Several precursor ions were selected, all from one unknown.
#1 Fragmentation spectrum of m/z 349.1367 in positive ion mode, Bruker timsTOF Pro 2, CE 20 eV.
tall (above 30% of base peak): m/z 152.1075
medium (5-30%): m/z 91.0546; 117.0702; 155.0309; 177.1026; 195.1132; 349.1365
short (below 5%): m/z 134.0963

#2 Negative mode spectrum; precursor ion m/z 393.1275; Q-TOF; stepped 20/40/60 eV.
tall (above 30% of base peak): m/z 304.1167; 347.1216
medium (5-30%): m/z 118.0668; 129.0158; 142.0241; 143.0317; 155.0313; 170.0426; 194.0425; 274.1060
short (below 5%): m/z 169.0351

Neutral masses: 348.1294 from 349.1367 as [M+H]+, 348.1293 from 393.1275 as [M+HCOO]-.
Composition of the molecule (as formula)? C18H18F2N2O3
Fragment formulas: from the [M+HCOO]- precursor, 347.1216 C18H17F2N2O3-, 304.1167 C17H16F2NO2-, 170.0426 C8H6F2NO-, 143.0317 C7H5F2O-, 129.0158 C6H3F2O-
Assigned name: 3-(4,6-difluoro-2,3-dihydro-1-benzofuran-3-yl)-1-[(2S)-1-hydroxy-3-phenylpropan-2-yl]urea
Resolved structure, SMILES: c1c(F)cc(F)c2c1OCC2NC(=O)NC(CO)Cc1ccccc1
